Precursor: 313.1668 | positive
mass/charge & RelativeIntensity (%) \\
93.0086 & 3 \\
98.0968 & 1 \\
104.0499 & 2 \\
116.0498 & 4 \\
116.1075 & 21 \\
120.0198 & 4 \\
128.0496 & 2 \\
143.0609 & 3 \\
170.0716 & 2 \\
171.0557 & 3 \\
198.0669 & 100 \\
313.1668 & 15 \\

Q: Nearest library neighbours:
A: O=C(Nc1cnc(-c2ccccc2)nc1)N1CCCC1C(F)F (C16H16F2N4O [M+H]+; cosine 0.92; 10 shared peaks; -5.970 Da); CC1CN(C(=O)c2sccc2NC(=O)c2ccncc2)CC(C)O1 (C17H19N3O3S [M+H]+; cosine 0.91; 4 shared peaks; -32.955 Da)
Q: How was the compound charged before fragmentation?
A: [M+H]+
Q: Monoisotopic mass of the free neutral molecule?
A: 312.1586
Q: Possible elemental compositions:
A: C9H22ClFN8O (+2.0 ppm), C17H20N4O2 (+2.9 ppm), C12H20F4N4O (+7.0 ppm), C14H24N4O2S (-7.9 ppm); 31 CHNOPSFCl formulas within 10 ppm
Q: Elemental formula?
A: C17H20N4O2
Q: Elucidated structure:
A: OCC1C(C)CCN1C(=O)Nc1cnc(-c2ccccc2)nc1
Q: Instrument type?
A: Bruker timsTOF Pro 2
Q: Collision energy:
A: stepped 20/40/60 eV
Q: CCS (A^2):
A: 178.7
